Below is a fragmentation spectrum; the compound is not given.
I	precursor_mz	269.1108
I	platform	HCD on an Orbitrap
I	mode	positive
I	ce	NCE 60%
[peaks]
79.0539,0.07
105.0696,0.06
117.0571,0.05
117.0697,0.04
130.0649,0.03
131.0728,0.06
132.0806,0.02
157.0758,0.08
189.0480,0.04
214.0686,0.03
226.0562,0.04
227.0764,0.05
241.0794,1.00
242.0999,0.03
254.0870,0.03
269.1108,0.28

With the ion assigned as [M+H]+, the free molecule has mass 269.1108 - 1.0073 = 268.1035.
The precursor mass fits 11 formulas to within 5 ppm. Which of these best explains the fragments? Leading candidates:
C16H16N2S +0.4 ppm, 100%
C8H12N8O3 +1.1 ppm, 86%
C6H14F2N8S +1.9 ppm, 100%
C13H17FN2OS -3.9 ppm, 94%
Tied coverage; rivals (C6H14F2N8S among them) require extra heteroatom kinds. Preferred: C16H16N2S, +0.4 ppm, RDBE 10.
Formulas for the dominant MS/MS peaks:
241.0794 C14H13N2S+, loss of ethylene (C2H4)
226.0562 C13H10N2S+, loss of C3H7
79.0539 C6H7+, loss of C10H10N2S
For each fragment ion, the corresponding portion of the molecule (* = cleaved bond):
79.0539 *c1ccc(*)cc1
Output: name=Pifithrin-Beta; formula=C16H16N2S; smiles=Cc1ccc(-c2cn3c4c(sc3n2)CCCC4)cc1
What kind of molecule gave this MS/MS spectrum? Imidazoles
